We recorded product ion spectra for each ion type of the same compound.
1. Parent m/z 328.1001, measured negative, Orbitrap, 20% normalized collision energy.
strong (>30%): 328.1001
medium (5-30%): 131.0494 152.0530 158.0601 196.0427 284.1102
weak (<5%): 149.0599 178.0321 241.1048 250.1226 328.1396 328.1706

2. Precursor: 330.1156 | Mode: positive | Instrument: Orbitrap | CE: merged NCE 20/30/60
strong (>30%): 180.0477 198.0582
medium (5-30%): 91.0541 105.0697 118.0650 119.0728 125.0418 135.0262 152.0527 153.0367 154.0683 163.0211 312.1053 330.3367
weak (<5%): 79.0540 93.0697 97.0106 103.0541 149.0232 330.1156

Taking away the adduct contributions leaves 329.1074 from 328.1001 as [M-H]-, 329.1083 from 330.1156 as [M+H]+.
Formula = C18H19NO3S
Fragments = from the [M-H]- precursor, 284.1102 C17H18NOS-; 196.0427 C9H10NO2S-; 152.0530 C8H10NS-; 131.0494 C9H7O-
Smiles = C1CCCc2sc(NC(=O)CCc3ccccc3)c(C(=O)O)c21
Name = 2-[(3-phenylpropanoyl)amino]-4,5,6,7-tetrahydro-1-benzothiophene-3-carboxylic acid
